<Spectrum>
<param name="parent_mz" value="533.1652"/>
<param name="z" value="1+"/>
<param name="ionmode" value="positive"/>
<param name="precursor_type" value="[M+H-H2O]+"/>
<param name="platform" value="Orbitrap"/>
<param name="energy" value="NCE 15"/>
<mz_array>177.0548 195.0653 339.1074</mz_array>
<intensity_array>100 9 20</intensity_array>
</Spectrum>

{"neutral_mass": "550.1686", "formula": "C26H30O13", "diagnostic_ions": "177.0548 = feruloyl acylium", "rdbe": "12", "class": "Phenylpropanoids and polyketides > Cinnamic acids and derivatives > Hydroxycinnamic acids and derivatives", "smiles": "C=CC1C(OC2OC(CO)C(O)C(OC(=O)C=Cc3ccc(O)c(OC)c3)C2O)OC=C2C(=O)OCCC21O"}
